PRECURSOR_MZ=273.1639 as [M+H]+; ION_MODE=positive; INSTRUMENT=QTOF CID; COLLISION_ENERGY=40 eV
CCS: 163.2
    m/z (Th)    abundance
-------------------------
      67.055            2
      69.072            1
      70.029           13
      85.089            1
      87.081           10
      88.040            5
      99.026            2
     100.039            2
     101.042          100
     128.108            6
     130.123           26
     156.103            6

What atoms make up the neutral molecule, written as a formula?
C13H24N2O2S
Give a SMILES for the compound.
CCC1(C)CN(C(=O)NCC2CCCS2)CCO1
Q: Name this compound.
2-ethyl-2-methyl-N-[(thiolan-2-yl)methyl]morpholine-4-carboxamide
